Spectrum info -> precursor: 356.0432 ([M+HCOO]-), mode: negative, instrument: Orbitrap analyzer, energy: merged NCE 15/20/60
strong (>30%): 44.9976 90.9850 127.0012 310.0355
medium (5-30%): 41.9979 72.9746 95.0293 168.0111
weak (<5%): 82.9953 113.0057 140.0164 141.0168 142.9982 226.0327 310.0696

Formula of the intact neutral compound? C14H14FNO2S2. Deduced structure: O=C(CSc1ccc(F)cc1)NCC(O)c1ccsc1.
